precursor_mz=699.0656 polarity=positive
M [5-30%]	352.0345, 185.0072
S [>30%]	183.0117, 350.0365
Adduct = [2M+H]+
Neutral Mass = 349.0288
Formula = C15H12ClN3O3S
Instrument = Bruker timsTOF Pro 2
Collision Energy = 20/40/60 eV combined
Ccs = 242.2
